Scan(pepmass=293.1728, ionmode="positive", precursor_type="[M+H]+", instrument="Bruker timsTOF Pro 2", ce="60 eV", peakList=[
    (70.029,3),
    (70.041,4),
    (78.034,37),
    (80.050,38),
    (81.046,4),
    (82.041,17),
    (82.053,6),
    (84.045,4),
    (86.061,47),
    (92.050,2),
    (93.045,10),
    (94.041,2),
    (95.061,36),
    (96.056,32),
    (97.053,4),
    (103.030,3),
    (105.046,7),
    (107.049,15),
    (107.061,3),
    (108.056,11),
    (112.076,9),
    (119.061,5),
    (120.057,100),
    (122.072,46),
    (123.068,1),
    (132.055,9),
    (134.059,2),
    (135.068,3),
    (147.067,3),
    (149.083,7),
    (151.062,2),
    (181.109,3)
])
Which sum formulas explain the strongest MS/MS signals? 122.072 C6H8N3+, 120.057 C6H6N3+, 86.061 C4H8NO+
m/z 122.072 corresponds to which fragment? C6H8N3+
Provide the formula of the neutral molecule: C13H20N6O2
What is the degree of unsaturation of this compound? 7
Give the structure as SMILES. COC1CC(c2ncn[nH]2)N(Cc2noc(C(C)C)n2)C1
What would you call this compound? 3-{[(2S,4R)-4-methoxy-2-(1H-1,2,4-triazol-5-yl)pyrrolidin-1-yl]methyl}-5-(propan-2-yl)-1,2,4-oxadiazole
